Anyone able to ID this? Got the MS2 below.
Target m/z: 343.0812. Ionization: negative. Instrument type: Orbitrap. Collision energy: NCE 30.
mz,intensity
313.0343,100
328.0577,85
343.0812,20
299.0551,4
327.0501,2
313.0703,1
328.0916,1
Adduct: [M-H]-
Precursor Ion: C18H15O7-
Fragments: 328.0577 C17H12O7-; 313.0343 C16H9O7-; 299.0551 C16H11O6-
Neutral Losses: CH3 (a methyl radical) to 328.0577
Formula: C18H16O7
Groups: phenol; methoxy; benzene ring
Smiles: COc1cc(O)c2c(=O)c(OC)c(-c3ccc(OC)c(O)c3)oc2c1
Name: Ayanin
